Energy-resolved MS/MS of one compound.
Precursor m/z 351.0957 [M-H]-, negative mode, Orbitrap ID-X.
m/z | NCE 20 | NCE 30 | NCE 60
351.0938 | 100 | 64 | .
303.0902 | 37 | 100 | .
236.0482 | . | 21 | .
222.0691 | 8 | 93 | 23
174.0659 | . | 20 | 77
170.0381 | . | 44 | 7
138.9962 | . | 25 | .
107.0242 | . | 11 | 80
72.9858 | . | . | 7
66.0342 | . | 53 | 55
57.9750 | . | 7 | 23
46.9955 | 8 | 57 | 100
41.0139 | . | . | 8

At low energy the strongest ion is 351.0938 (C15H19N4O2S2-), but at high energy 46.9955 (CH3S-) outgrows it.
What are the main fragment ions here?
303.0902 C14H15N4O2S-, 222.0691 C10H12N3OS-, 170.0381 C6H8N3OS-, 138.9962 C5H3N2OS-, 46.9955 CH3S-
State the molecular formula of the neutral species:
C15H20N4O2S2
Tentative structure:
CSCCC(C(=O)Nc1nnc(C2CCCO2)s1)n1cccc1
